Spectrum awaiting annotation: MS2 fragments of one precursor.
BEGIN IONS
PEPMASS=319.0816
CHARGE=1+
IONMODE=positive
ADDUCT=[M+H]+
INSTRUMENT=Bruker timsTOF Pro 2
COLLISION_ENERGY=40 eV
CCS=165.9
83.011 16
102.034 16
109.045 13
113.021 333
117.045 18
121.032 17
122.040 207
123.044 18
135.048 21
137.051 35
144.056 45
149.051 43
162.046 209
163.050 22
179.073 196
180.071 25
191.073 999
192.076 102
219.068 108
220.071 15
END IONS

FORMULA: C12H10F4N4O2
NAME: N-[3-(2-fluorophenyl)-1H-1,2,4-triazol-5-yl]-2-(2,2,2-trifluoroethoxy)acetamide
SMILES: O=C(COCC(F)(F)F)Nc1nc(-c2ccccc2F)n[nH]1
